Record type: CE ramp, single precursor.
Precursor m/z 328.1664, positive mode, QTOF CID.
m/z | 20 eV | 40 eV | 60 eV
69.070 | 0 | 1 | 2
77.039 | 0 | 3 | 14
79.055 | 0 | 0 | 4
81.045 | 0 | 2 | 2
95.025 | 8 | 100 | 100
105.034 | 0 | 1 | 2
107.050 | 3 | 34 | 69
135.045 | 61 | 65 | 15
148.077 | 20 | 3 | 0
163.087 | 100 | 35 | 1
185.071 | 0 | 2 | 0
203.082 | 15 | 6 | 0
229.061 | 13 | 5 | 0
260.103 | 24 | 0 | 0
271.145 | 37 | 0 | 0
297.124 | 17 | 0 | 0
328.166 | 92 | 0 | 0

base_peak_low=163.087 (C9H11N2O+); base_peak_high=95.025 (C4H3N2O+)
1. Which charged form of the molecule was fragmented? [M+H]+
2. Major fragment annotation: 297.124 C17H17N2O3+, 260.103 C13H14N3O3+, 229.061 C12H9N2O3+, 163.087 C9H11N2O+, 148.077 C9H10NO+, 135.045 C8H7O2+, 107.050 C7H7O+, 95.025 C4H3N2O+
3. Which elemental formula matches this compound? C18H21N3O3
4. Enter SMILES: CN(Cc1ccc(C(=O)O)cc1)C(=O)c1ccn(C2CCCC2)n1
5. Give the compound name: 4-{[1-(1-cyclopentyl-1H-pyrazol-3-yl)-N-methylformamido]methyl}benzoic acid
